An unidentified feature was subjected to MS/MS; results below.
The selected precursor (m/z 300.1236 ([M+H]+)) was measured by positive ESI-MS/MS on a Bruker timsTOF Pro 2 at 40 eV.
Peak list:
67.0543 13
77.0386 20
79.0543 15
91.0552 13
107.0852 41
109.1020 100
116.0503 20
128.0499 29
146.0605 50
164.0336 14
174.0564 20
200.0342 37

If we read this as [M+H]+, the neutral should be 300.1236 - 1.0073 = 299.1163 Da.
Searched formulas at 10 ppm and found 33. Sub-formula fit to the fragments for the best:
C10H17N7O2S -0.4 ppm, 100%
C17H17NO4 +1.9 ppm, 100%
C11H18N5O3P +5.3 ppm, 100%
C10H14FN7O3 +7.0 ppm, 100%
Parsimony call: C17H17NO4 (+1.9 ppm, RDBE 10) beats C10H17N7O2S, which covers the fragments equally but needs more heteroatom kinds.
Product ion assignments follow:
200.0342 C11H6NO3+, loss of C6H12O
146.0605 C9H8NO+, loss of C8H10O3
128.0499 C9H6N+, loss of C8H12O4
116.0503 C8H6N+, loss of C9H12O4
109.1020 C8H13+, loss of C9H5NO4
107.0852 C8H11+, loss of C9H7NO4
77.0386 C6H5+, loss of C11H13NO4; phenyl
Bond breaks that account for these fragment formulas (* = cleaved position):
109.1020 *C1CC(C)=CC(C)C1*
107.0852 *C1CC(C)=CC(C)C1*
77.0386 *c1ccc(*)cc1
To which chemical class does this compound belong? Benzenoids / Benzene and substituted derivatives
The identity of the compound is CC1=CC(C)C2C(=O)N(c3ccc(C(=O)O)cc3)C(=O)C2C1, formula C17H17NO4.
Stereo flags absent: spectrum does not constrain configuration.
